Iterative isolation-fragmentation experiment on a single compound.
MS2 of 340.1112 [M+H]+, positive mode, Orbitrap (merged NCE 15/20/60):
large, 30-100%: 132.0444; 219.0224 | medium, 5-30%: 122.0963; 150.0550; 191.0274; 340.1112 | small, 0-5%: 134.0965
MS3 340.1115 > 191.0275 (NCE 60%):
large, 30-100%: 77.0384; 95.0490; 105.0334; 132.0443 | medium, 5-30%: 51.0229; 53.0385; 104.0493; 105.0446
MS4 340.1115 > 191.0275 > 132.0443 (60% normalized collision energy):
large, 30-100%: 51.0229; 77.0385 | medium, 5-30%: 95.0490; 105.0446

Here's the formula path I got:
C18H18N3O2S+ -(C9H11NO)-> C9H7N2OS+ -(CHNS)-> C8H6NO+
Write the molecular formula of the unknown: C18H17N3O2S. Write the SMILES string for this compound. Cc1cccc(C)c1NC(=O)CSc1nc(=O)c2ccccc2[nH]1.
